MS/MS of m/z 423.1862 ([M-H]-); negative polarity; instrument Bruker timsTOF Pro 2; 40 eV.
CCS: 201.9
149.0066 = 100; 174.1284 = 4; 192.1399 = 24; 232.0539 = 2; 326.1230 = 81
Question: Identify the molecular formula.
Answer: C23H28N4O2S
Question: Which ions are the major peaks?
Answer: 326.1230 C19H20NO2S-, 192.1399 C12H18NO-, 174.1284 C12H16N-, 149.0066 C8H5OS-
Question: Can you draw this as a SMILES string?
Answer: c1(C(=O)Nc2ccn(C)n2)ccccc1SCC(=O)NC12CC3CC(CC(C3)C1)C2
Question: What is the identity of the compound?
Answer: 2-({[(adamantan-1-yl)carbamoyl]methyl}sulfanyl)-N-(1-methyl-1H-pyrazol-3-yl)benzamide
